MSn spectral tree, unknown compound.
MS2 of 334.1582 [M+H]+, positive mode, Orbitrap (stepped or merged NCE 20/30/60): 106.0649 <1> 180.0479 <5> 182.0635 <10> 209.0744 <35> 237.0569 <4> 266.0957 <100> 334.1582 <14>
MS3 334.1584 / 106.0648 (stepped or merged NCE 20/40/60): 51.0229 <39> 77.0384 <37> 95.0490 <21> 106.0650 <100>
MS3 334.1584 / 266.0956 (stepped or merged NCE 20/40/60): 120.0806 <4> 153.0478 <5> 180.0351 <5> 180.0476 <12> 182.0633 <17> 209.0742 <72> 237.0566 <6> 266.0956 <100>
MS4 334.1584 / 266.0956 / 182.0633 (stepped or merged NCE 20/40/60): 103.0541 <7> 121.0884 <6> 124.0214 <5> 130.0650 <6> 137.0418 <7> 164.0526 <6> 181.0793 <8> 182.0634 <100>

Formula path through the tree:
C17H24N3O2S+, minus C5H8 gives C12H16N3O2S+
Formula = C17H23N3O2S
Smiles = CCCc1cnc2c(c1SC1CCCC1)c(=O)n(C)c(=O)n2C
